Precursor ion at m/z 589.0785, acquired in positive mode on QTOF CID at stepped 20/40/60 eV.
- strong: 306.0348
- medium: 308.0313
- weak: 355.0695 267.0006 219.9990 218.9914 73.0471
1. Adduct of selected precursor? [2M+Na]+
2. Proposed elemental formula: C11H13N3O2S2
3. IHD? 7
4. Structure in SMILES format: O(C)C(=O)C(C)Sc1nnc(-c2cccs2)n1C
